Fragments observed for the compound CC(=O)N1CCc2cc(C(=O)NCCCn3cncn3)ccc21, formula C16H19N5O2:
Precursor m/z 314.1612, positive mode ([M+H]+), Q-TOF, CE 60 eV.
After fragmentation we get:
91.055 (10), 117.058 (11), 118.066 (57), 146.061 (100), 188.072 (6)
Ion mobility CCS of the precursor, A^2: 182.3
